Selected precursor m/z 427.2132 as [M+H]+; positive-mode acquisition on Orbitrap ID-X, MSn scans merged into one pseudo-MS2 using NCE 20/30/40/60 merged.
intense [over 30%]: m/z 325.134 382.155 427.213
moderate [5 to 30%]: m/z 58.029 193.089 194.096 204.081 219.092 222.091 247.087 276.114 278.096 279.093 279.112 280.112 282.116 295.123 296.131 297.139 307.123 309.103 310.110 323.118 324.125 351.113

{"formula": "C26H26N4O2", "smiles": "CNC(=O)c1ccc2c(C(=Nc3cccc(CN(C)C)c3)c3ccccc3)c(O)[nH]c2c1", "name": "MEK inhibitor"}
